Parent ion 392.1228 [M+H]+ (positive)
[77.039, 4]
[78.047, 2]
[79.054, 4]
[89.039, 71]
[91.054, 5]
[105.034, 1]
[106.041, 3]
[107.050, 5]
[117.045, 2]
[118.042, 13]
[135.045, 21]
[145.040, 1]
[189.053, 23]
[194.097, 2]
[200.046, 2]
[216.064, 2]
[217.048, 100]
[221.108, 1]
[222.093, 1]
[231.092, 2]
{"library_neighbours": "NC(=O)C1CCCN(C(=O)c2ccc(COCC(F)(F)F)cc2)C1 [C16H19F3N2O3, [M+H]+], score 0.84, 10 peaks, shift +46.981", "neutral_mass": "391.1144", "candidate_formulas": "C18H21ClF3NO3 (-1.7 ppm), C19H16F3N3O3 (+2.9 ppm), C11H15F6N7O2 (-9.3 ppm); 140 CHNOPSFCl formulas within 10 ppm", "formula": "C19H16F3N3O3", "fragments": "217.048 C10H8F3O2+, 189.053 C9H8F3O+, 91.054 C7H7+, 89.039 C7H5+, 79.054 C6H7+", "smiles": "Cc1cc(-c2nnco2)ccc1NC(=O)c1ccc(COCC(F)(F)F)cc1", "instrument": "Bruker timsTOF Pro 2", "collision_energy": "60 eV", "ccs": "201.5"}
